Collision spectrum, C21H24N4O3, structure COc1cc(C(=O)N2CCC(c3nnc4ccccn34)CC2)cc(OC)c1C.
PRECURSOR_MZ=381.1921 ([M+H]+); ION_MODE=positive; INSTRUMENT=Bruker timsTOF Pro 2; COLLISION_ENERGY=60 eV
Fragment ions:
Strong:
91.0546 [C7H7+] 123.0808 [C8H11O+] 136.0523
Medium:
77.0385 [C6H5+] 79.0541 80.0615 93.0702 [C7H9+] 108.0572 121.0287 151.0760 [C9H11O2+] 179.0709 [C10H11O3+]
Weak:
65.0385 [C5H5+] 93.0336 [C6H5O+] 106.0411 121.0654 [C8H9O+] 135.0443 [C8H7O2+]
CCS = 194.9
